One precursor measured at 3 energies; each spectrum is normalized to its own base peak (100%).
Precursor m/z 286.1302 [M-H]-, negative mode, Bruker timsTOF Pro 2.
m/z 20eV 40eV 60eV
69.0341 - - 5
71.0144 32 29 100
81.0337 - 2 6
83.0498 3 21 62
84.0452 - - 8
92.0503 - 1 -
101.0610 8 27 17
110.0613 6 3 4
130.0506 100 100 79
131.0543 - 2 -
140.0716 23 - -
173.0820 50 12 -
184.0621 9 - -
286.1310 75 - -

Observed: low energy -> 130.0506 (C5H8NO3-) base peak; high energy -> 71.0144 (C3H3O2-) base peak.
Q: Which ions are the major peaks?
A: 173.0820 C8H13O4-; 140.0716 C7H10NO2-; 130.0506 C5H8NO3-; 101.0610 C5H9O2-; 83.0498 C5H7O-; 71.0144 C3H3O2-
Q: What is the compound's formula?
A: C13H21NO6
Q: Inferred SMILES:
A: O=C(O)C1COCCN1C(=O)CCOCC1CCCO1
